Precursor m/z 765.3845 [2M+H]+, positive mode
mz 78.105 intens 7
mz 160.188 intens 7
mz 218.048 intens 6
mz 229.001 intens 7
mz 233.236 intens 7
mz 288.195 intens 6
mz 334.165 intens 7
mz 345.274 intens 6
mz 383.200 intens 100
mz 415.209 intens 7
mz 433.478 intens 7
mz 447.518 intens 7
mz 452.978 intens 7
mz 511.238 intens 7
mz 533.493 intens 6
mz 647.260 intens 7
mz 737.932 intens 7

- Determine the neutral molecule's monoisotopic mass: 382.1893
- Provide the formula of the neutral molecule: C22H26N2O4
- Fragmentation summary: 218.048 C14H6N2O+
- Inferred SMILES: Cc1cccc(Cn2cccc(C(=O)N3CCCC(CCC(=O)O)C3)c2=O)c1
- MS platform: Bruker timsTOF Pro 2
- CE: 20/40/60 eV combined
- Collision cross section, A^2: 261.2
